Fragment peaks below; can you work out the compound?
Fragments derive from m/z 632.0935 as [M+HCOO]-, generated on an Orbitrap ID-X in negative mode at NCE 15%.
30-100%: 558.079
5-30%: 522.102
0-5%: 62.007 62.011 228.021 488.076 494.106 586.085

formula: C28H16ClF6N5O
class: Organic oxygen compounds > Organooxygen compounds > Carbonyl compounds
smiles: c1ccc(C(=O)c2cccnc2-c2nnn(Cc3cc(C(F)(F)F)cc(C(F)(F)F)c3)c2-c2ccncc2)c(Cl)c1
name: Tradipitant
